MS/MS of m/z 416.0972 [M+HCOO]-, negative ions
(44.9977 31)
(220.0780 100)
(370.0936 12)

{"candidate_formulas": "C10H22ClF3N3O4P (+0.4 ppm), C20H18FNO3S (-0.4 ppm), C17H19F2NO4S (-3.5 ppm), C12H17ClF3N5O3 (+4.8 ppm), C18H18ClN5S (+5.0 ppm); 58 CHNOPSFCl formulas within 5 ppm", "formula": "C20H18FNO3S", "precursor_ion": "C21H19FNO5S-", "fragments": "370.0936 C20H17FNO3S-, 220.0780 C12H11FNO2-", "neutral_losses": "CH2O2 (formic acid from the adduct) to 370.0936", "smiles": "O=C(NCC(O)c1ccc(-c2ccco2)s1)C1(c2ccc(F)cc2)CC1", "instrument": "Orbitrap ID-X", "collision_energy": "NCE 20%"}
